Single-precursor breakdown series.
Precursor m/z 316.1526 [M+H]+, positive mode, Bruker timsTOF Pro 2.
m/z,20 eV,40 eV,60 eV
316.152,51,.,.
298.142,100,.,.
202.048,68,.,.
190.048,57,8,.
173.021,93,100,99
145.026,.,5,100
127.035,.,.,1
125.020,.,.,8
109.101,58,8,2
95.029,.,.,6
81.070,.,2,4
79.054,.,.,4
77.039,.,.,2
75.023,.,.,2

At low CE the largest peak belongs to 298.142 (C16H19F3NO+); by high CE, 145.026 (C7H4F3+) is largest.
Composition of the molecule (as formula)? C16H20F3NO2. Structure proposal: O=C(NCC1CCCC(CO)C1)c1cccc(C(F)F)c1F.
